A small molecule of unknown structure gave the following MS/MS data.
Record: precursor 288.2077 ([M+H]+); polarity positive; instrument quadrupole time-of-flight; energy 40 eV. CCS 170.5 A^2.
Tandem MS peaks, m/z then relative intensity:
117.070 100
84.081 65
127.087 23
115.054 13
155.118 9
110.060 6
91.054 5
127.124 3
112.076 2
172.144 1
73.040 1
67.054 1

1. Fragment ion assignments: 127.087 C6H11N2O+; 117.070 C9H9+; 84.081 C5H10N+
2. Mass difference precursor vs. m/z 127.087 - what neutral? C11H15N
3. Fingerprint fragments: 91.054 = benzyl/tropylium, 84.081 = tetrahydropyridinium (piperidine type)
4. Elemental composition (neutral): C17H25N3O
5. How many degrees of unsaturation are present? 7
6. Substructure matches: tertiary amine; urea; benzene ring; piperidine
7. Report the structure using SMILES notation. N1(C(=O)NC2CCc3ccccc32)CCCC(N(C)C)C1
8. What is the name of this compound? N-(2,3-dihydro-1H-inden-1-yl)-3-(dimethylamino)piperidine-1-carboxamide
